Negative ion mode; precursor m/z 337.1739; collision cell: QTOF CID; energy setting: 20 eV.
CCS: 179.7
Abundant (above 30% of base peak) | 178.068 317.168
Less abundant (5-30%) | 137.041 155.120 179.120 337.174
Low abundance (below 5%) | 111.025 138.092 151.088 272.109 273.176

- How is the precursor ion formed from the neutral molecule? [M-H]-
- Identify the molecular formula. C18H24F2N2O2
- Annotate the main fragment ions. 317.168 C18H22FN2O2-; 272.109 C16H15FNO2-; 178.068 C10H9FNO-; 155.120 C8H15N2O-
- Neutral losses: FH (hydrogen fluoride) to 317.168
- Suggested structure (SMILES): CCNC(=O)C1(NC(=O)CC(C)c2ccc(F)cc2F)CCCC1
